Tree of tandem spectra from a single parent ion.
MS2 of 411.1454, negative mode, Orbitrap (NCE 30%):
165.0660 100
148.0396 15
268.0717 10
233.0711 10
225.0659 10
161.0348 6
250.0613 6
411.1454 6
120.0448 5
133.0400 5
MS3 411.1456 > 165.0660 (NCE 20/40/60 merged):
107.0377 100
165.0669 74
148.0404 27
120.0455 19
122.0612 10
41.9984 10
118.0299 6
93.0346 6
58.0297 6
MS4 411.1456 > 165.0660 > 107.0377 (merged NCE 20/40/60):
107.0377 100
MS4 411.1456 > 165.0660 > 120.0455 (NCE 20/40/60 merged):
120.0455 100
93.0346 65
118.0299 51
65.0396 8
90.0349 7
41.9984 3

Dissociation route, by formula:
C24H19N4O3- -(C16H10N2O)-> C8H9N2O2- -(C2H4NO)-> C6H5NO-
C24H19N4O3- -(C16H10N2O)-> C8H9N2O2- -(CH3NO)-> C7H6NO-
1. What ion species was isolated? [M-H]-
2. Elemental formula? C24H20N4O3
3. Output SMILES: O=C(CN1C(=O)c2cccnc2Oc2ccccc21)NCCc1c[nH]c2ccccc12
